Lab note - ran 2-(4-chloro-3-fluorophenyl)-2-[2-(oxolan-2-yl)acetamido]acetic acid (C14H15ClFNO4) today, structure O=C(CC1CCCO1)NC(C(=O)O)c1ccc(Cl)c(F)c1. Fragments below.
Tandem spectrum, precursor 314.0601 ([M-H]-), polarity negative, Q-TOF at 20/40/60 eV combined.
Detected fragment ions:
Ion m/z|Relative intensity|label
270.072|100.0|C13H14ClFNO2-
240.064|29.4|C14H10NO3-
